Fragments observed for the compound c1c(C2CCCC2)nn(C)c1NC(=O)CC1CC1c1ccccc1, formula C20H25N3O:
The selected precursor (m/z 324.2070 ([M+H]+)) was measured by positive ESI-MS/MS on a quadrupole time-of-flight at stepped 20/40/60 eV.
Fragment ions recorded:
strong (>30%): 166.135 192.114 324.209
medium (5-30%): 91.055 98.072 124.051
weak (<5%): 131.086 167.133
CCS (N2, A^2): 184.7
